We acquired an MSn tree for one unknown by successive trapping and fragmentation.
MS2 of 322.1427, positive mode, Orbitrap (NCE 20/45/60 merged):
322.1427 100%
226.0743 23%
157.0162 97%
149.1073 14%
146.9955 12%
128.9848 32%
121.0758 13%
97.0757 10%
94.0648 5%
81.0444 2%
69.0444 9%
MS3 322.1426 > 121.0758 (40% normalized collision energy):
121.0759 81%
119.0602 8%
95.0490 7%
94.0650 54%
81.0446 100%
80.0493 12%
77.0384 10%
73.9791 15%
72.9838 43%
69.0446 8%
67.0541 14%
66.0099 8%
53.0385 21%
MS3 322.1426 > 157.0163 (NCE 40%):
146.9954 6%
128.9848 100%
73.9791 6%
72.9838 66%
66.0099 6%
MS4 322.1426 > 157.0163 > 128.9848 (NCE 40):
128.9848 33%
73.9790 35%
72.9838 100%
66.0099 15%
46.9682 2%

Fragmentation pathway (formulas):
C15H21ClN5O+ -(C8H12ClN3O)-> C7H9N2+
C15H21ClN5O+ -(C9H15N3)-> C6H6ClN2O+ -(C2H4)-> C4H2ClN2O+
What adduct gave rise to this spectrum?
[M+H]+
What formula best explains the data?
C15H20ClN5O
What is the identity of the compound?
5-[1-(4-CHLORO-1-ETHYL-1H-PYRAZOLE-5-CARBONYL)PYRROLIDIN-2-YL]-1-ETHYL-1H-PYRAZOLE
2D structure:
CCn1nccc1C1CCCN1C(=O)c1c(Cl)cnn1CC
